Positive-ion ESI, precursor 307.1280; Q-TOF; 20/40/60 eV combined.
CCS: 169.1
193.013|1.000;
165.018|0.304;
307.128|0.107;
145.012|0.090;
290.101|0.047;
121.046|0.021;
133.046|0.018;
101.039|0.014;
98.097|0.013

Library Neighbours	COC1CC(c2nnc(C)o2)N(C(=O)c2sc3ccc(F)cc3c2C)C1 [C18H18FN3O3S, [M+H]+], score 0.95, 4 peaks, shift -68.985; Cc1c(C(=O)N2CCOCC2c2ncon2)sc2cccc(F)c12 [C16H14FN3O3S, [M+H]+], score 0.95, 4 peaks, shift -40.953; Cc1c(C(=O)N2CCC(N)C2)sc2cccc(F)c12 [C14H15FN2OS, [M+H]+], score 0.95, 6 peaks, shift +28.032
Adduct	[M+H]+
Neutral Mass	306.1202
Formula	C16H19FN2OS
Fragments	290.101 C16H17FNOS+, 193.013 C10H6FOS+, 165.018 C9H6FS+
Neutral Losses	H3N (ammonia) to 290.101
Groups	amide, primary amine, benzene ring, piperidine, thiophene, aryl fluoride
Smiles	Cc1c(C(=O)N2CCC(N)CC2C)sc2cccc(F)c12
Name	1-(4-fluoro-3-methyl-1-benzothiophene-2-carbonyl)-2-methylpiperidin-4-amine
